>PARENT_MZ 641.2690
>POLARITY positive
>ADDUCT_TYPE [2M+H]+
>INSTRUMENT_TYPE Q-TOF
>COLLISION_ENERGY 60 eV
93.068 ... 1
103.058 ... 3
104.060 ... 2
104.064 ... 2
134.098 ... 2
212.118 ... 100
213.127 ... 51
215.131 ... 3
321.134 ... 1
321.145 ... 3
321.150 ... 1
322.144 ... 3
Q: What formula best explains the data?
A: C15H20N4O2S
Q: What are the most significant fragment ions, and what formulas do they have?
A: 212.118 C13H14N3+
Q: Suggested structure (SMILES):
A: Cc1cncnc1NCc1ccc(CS(=O)(=O)N(C)C)cc1
